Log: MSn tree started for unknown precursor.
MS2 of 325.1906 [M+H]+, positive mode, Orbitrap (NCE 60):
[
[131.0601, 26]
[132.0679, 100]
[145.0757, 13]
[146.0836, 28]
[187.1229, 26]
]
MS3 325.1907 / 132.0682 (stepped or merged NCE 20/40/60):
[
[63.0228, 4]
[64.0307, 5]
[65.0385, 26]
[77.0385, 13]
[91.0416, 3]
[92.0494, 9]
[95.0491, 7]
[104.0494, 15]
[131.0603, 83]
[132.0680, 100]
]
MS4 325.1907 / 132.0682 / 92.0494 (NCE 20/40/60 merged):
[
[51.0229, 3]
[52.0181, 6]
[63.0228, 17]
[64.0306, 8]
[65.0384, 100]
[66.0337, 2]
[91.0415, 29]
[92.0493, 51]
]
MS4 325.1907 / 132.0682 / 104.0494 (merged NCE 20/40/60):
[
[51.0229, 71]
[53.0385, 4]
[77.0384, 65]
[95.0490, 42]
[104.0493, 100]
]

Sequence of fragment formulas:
C20H25N2O2+, minus C12H17O2 gives C8H8N2+, minus C2H2N gives C6H6N+
C20H25N2O2+, minus C12H17O2 gives C8H8N2+, minus CH2N gives C7H6N+
Question: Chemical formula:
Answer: C20H24N2O2
Question: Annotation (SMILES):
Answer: CCC(C)Cn1c(COc2ccc(OC)cc2)nc2ccccc21
Question: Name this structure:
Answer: 2-[(4-methoxyphenoxy)methyl]-1-(2-methylbutyl)-1H-benzimidazole
